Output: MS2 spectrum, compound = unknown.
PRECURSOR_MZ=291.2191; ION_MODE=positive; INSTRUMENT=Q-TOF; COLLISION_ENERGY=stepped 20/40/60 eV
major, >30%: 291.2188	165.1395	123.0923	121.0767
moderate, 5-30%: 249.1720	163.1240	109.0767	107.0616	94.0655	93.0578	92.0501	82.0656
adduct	[M+H]+
formula	C16H26N4O
groups	lactam, tertiary amine, aniline nitrogen, pyridine, piperazine
smiles	c1(CN2CCN(C)C(=O)C2C)ccc(N(C)C(C)C)nc1
